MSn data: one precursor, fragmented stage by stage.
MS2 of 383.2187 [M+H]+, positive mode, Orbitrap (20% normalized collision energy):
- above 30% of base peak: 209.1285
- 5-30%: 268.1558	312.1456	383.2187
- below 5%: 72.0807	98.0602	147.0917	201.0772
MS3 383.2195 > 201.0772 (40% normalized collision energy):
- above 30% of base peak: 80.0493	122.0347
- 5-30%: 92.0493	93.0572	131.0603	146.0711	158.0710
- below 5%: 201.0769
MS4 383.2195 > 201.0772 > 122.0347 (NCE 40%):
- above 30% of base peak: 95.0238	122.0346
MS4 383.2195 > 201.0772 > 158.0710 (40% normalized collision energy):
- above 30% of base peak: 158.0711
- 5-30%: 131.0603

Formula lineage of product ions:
C20H27N6O2+ -(C10H18N2O)-> C10H9N4O+ -(C5H5N)-> C5H4N3O+
C20H27N6O2+ -(C10H18N2O)-> C10H9N4O+ -(CHNO)-> C9H8N3+
Formula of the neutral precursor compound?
C20H26N6O2
Best-matching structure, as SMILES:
O=C(Nc1cnn(Cc2ccncc2)c1)C1CCCN(C(=O)N2CCCC2)C1
